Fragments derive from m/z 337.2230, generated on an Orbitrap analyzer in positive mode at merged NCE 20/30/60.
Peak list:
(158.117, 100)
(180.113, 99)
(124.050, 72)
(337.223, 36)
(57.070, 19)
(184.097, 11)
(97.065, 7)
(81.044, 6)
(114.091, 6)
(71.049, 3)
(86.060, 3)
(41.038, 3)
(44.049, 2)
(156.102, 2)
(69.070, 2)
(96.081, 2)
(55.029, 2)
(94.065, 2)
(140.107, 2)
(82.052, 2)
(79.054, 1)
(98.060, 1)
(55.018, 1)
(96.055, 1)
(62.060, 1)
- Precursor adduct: [M+H]+
- Determine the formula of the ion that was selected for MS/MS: C17H29N4O3+
- Interpreted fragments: 184.097 C9H14NO3+; 180.113 C9H14N3O+; 158.117 C8H16NO2+; 124.050 C5H6N3O+; 114.091 C6H12NO+; 97.065 C6H9O+; 81.044 C4H5N2+; 57.070 C4H9+
- formula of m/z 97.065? C6H9O+
- Neutral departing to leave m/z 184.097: C8H15N3
- State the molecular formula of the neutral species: C17H28N4O3
- Can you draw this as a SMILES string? CCCCn1ncc(NC(=O)N2CCOCC2C2CCCO2)c1C
